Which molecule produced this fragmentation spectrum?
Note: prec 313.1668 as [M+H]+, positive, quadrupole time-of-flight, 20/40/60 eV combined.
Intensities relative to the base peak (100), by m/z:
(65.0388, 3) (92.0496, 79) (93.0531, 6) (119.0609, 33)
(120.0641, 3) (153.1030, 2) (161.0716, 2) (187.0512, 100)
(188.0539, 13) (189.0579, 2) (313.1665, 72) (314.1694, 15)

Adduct [M+H]+ -> M = 313.1668 - 1.0073 = 312.1595 Da
Formula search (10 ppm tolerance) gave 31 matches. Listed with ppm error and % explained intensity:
C10H20N10S +0.7 ppm, 85%
C14H21FN4O3 -0.8 ppm, 88%
C15H25N2O3P -2.4 ppm, 88%
C17H20N4O2 +2.9 ppm, 88%
Rather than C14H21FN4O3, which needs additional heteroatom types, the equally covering C17H20N4O2 is selected (+2.9 ppm, RDBE 10).
Observed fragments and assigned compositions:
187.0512 C10H7N2O2+, loss of C7H14N2
119.0609 C7H7N2+, loss of C10H14N2O2
92.0496 C6H6N+, loss of C11H15N3O2
Structure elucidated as Cc1ccc2ncc(C(=O)N3CCC4CCC(C3)N4)c(=O)n2c1; its formula is C17H20N4O2.
